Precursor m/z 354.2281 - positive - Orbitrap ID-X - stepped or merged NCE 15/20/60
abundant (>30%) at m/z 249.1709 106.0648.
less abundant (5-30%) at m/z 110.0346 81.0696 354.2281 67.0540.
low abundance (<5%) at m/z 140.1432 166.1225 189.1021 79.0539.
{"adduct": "[M+H]+", "neutral_mass": "353.2216", "precursor_ion": "C20H28N5O+", "formula": "C20H27N5O", "rdbe": "10", "smiles": "CC1CCN(C(=O)Nc2ccn(CCc3ccncc3)n2)CC12CCC2"}
